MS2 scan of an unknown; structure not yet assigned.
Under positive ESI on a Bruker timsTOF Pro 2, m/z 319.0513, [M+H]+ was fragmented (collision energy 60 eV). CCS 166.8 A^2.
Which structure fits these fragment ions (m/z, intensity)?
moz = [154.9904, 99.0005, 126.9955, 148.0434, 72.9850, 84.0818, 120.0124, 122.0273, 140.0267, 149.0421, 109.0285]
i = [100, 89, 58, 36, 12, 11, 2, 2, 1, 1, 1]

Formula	C12H15ClN2O4S
Smiles	O=C(NCCN1CCCS1(=O)=O)c1cc(Cl)ccc1O
Name	5-chloro-N-[2-(1,1-dioxo-1lambda6,2-thiazolidin-2-yl)ethyl]-2-hydroxybenzamide
